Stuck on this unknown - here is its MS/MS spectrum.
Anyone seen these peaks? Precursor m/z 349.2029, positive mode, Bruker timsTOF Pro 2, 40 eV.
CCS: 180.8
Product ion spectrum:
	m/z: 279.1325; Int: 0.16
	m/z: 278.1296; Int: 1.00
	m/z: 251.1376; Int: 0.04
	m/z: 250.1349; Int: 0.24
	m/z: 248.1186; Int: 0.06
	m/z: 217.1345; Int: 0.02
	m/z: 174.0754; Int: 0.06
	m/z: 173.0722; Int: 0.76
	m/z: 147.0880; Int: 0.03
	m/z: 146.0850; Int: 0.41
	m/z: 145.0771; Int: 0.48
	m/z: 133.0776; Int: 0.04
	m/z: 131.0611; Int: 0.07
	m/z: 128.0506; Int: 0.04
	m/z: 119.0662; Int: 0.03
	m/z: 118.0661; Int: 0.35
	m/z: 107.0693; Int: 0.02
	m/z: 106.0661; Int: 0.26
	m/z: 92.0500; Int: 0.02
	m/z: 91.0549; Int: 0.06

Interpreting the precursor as [M+H]+ gives M = 349.2029 - 1.0073, i.e. 348.1956 Da.
Elemental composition C21H24N4O (+1.8 ppm, RDBE 12), picked from 34 formulas within 10 ppm.
Fragment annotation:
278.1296 C17H16N3O+, loss of pyrrolidine (C4H9N)
250.1349 C16H16N3+, loss of C5H9NO
248.1186 C16H14N3+, loss of C5H11NO
173.0722 C10H9N2O+, loss of C11H16N2
146.0850 C9H10N2+, loss of C12H15N2O
145.0771 C9H9N2+, loss of C12H16N2O
131.0611 C8H7N2+, loss of C13H18N2O
118.0661 C8H8N+, loss of C13H17N3O
106.0661 C7H8N+, loss of C14H17N3O
Matched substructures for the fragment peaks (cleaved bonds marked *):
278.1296 *Cc1ccccc1NC(=O)Cn1c(C)nc2ccccc21
173.0722 *C(=O)Cn1c(C)nc2ccccc21
146.0850 *Cn1c(C)nc2ccccc21
145.0771 *Cn1c(C)nc2ccccc21
Here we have 2-(2-methyl-1H-1,3-benzodiazol-1-yl)-N-{2-[(pyrrolidin-1-yl)methyl]phenyl}acetamide, C21H24N4O, whose SMILES is Cc1nc2ccccc2n1CC(=O)Nc1ccccc1CN1CCCC1.
